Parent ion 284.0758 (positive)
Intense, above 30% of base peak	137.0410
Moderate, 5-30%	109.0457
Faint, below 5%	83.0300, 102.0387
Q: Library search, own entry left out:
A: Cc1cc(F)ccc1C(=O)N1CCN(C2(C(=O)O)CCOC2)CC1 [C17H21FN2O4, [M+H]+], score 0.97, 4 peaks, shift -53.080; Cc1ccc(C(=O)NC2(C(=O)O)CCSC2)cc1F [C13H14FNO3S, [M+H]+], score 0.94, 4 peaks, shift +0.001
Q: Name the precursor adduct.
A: [M+H]+
Q: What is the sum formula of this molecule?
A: C13H14FNO3S
Q: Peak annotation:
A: 109.0457 C7H6F+
Q: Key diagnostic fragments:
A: 109.0457 = fluorobenzyl
Q: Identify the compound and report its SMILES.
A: Cc1ccc(F)c(C(=O)NC2(C(=O)O)CCSC2)c1
Q: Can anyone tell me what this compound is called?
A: 3-(2-fluoro-5-methylbenzamido)thiolane-3-carboxylic acid
Q: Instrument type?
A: Bruker timsTOF Pro 2
Q: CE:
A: 40 eV
Q: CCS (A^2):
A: 158.5
